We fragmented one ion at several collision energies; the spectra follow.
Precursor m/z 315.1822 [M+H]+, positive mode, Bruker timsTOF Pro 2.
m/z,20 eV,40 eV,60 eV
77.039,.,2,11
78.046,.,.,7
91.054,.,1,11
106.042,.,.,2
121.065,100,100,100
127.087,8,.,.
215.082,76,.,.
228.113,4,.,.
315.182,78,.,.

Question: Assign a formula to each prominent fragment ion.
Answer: 215.082 C12H11N2O2+; 121.065 C8H9O+; 91.054 C7H7+; 77.039 C6H5+
Question: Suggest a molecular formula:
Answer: C17H22N4O2
Question: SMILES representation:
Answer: COc1ccc(Cn2cc(C(=O)N3CCC(CN)C3)cn2)cc1
